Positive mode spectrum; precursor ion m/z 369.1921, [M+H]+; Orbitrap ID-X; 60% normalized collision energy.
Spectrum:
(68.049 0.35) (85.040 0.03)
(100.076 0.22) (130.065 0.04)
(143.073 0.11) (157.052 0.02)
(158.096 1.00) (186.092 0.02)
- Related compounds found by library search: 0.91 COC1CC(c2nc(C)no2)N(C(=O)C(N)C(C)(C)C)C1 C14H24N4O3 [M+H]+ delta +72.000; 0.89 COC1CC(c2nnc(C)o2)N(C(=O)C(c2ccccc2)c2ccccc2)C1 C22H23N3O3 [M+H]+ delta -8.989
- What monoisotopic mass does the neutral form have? 368.1848
- From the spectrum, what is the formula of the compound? C20H24N4O3
- Main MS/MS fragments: 158.096 C11H12N+; 143.073 C10H9N+; 130.065 C9H8N+; 100.076 C5H10NO+; 85.040 C3H5N2O+; 68.049 C4H6N+
- Are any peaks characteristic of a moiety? 130.065 = indolylmethyl (quinolinium)
- Functional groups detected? amide, methoxy, benzene ring, indole, pyrrolidine
- Candidate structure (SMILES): CCc1cccc2c(CC(=O)N3CC(OC)CC3c3nnc(C)o3)c[nH]c12
